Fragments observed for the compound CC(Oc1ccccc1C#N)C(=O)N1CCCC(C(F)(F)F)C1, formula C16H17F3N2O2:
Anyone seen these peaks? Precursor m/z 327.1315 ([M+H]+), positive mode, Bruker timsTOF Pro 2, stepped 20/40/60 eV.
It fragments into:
<msms>
<ion mz="84.0819" intensity="7"/>
<ion mz="91.0553" intensity="5"/>
<ion mz="120.0458" intensity="8"/>
<ion mz="138.0535" intensity="4"/>
<ion mz="140.1080" intensity="24"/>
<ion mz="146.0610" intensity="43"/>
<ion mz="152.0690" intensity="49"/>
<ion mz="154.0848" intensity="20"/>
<ion mz="180.1003" intensity="53"/>
<ion mz="208.0954" intensity="14"/>
<ion mz="209.1031" intensity="26"/>
<ion mz="327.1320" intensity="100"/>
</msms>
CCS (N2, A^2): 166.6
